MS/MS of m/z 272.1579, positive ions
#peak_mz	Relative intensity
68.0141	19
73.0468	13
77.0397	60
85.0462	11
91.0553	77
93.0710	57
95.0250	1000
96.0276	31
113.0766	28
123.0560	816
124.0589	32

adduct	[M+H]+
formula	C13H19F2N3O
smiles	FC1(F)CCC(C)(NC(=O)c2cn(CC)cn2)CC1
instrument	Bruker timsTOF Pro 2
collision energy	60 eV
ccs	168.6
